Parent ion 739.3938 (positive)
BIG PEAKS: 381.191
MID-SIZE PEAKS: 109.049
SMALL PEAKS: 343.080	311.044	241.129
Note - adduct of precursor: [2M+Na]+. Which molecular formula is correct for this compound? C19H26N4O3. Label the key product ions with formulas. 381.191 C19H26N4NaO3+. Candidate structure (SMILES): O=C(NC1(c2noc(C3CCCO3)n2)CCCCCC1)c1ccn(C)c1. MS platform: Bruker timsTOF Pro 2. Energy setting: 20/40/60 eV combined. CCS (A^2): 254.3.
